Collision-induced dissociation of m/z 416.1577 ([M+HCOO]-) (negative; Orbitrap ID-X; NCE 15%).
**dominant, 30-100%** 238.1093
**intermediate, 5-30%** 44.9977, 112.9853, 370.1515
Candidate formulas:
C18H21N5O4 (+0.4 ppm), C10H22F5N5O4 (+0.8 ppm), C12H27Cl2N7O2 (-2.2 ppm), C13H30ClN5OS2 (+4.0 ppm), C16H26N3O5P (-4.1 ppm); 34 CHNOPSFCl formulas within 5 ppm
State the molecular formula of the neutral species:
C18H21N5O4
Neutral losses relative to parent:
CH2O2 (formic acid from the adduct) to 370.1515
Proposed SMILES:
OCC1OC(n2cnc3c(NCCc4ccccc4)ncnc32)C(O)C1O
